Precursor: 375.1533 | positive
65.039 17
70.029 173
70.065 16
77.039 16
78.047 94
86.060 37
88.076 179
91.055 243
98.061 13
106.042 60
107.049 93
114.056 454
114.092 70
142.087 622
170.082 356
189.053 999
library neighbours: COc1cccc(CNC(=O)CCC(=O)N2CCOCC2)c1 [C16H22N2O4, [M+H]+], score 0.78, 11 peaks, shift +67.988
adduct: [M+H]+
candidate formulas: C14H31ClN2O3S2 (-1.2 ppm), C17H21F3N2O4 (+1.8 ppm), C18H27ClO6 (-9.6 ppm), C13H26O12 (+9.6 ppm); 101 CHNOPSFCl formulas within 10 ppm
formula: C17H21F3N2O4
groups: amide, benzene ring, morpholine, trifluoromethyl
name: 4-(morpholin-4-yl)-4-oxo-N-{[3-(2,2,2-trifluoroethoxy)phenyl]methyl}butanamide
smiles: O=C(CCC(=O)N1CCOCC1)NCc1cccc(OCC(F)(F)F)c1
instrument: Bruker timsTOF Pro 2
collision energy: 60 eV
ccs: 190.0
